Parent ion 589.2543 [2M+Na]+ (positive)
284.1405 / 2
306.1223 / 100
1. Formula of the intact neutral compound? C16H17N3O2
2. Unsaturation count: 10
3. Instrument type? Bruker timsTOF Pro 2
4. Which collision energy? 40 eV
5. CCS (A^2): 249.1
